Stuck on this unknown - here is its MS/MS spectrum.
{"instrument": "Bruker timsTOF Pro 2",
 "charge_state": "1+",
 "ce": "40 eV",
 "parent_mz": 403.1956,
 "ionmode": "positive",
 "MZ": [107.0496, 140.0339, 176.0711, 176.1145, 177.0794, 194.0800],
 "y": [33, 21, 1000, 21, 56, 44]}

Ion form [M+NH4]+; neutral M computed as 403.1956 - 18.0338 = 385.1618.
Taking C18H22F3N3O3 from the 87 candidates at 10 ppm (+1.2 ppm error, RDBE 8).
Here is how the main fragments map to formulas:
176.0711 C10H10NO2+, loss of C8H16F3N3O
107.0496 C7H7O+, loss of C11H19F3N4O2
In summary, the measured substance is N1(C(=O)C(F)(F)F)CCC(CNC(=O)c2ccc(C)c(NC(C)=O)c2)CC1, of composition C18H22F3N3O3.
